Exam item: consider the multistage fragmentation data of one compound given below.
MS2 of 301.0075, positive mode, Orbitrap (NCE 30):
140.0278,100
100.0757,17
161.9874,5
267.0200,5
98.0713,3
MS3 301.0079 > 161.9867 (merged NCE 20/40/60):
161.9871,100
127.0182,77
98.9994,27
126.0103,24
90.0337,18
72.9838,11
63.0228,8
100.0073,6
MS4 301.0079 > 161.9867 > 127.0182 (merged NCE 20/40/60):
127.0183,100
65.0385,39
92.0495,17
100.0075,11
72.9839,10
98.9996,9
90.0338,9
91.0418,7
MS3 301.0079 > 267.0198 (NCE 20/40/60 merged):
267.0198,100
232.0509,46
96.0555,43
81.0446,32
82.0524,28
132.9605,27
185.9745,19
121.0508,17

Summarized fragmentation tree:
C11H11Cl2N4S+ -(C5H5N3S)-> C6H6Cl2N+ -(Cl)-> C6H6ClN+
C11H11Cl2N4S+ -(H2S)-> C11H9Cl2N4+
1. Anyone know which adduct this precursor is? [M+H]+
2. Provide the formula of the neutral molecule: C11H10Cl2N4S
3. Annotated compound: N-(2,5-dichlorophenyl)-6-methyl-1,2-dihydropyrazolo[1,5-b][1,2,4]thiadiazol-2-amine
4. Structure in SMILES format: Cc1cc2n(n1)SC(Nc1cc(Cl)ccc1Cl)N2
